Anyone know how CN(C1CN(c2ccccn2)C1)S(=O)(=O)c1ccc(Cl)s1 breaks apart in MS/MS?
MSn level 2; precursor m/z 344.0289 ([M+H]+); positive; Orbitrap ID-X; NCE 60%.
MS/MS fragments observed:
56.049|0.05 (C3H6N+)
57.057|0.21 (C3H7N+)
70.065|0.05 (C4H8N+)
78.033|0.06 (C5H4N+)
96.044|0.34
107.060|1.00 (C6H7N2+)
119.060|0.36 (C7H7N2+)
133.076|0.22 (C8H9N2+)
